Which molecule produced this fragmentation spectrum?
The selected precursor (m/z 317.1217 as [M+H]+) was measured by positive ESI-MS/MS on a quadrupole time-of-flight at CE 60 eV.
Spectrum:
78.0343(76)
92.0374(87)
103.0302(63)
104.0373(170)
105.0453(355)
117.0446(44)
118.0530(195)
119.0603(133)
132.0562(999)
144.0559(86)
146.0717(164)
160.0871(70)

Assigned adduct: [M+H]+. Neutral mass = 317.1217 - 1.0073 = 316.1144 Da.
Formula: C16H14F2N4O, +2.7 ppm, RDBE 11 (one of 52 candidates at 10 ppm).
Main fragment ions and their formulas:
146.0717 C8H8N3+, loss of C8H7F2NO
132.0562 C7H6N3+, loss of C9H9F2NO
119.0603 C7H7N2+, loss of C9H8F2N2O
118.0530 C7H6N2+, loss of C9H9F2N2O
104.0373 C6H4N2+, loss of C10H11F2N2O
Portions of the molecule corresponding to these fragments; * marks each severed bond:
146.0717 *N(CC)c1ccc(C#N)nc1
119.0603 *c1ccc(N(*)CC)cn1
118.0530 *c1ccc(N(*)CC)cn1
104.0373 *c1ccc(C#N)nc1
Formula C16H14F2N4O - structure CCN(CC(=O)Nc1c(F)cccc1F)c1ccc(C#N)nc1.
